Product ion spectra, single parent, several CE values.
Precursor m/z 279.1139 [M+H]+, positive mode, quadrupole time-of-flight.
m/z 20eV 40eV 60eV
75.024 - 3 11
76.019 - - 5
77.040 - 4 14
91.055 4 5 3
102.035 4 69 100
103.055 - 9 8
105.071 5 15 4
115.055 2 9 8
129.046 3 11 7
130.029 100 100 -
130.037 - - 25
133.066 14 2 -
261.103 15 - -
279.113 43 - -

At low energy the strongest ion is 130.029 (C8H4NO+), but at high energy 102.035 (C7H4N+) outgrows it.
{"fragments": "261.103 C17H13N2O+; 133.066 C9H9O+; 130.029 C8H4NO+; 129.046 C8H5N2+; 105.071 C8H9+; 102.035 C7H4N+; 77.040 C6H5+; 75.024 C6H3+", "formula": "C17H14N2O2", "smiles": "c1(C#N)ccc(C(=O)NC2(c3ccccc3)COC2)cc1"}
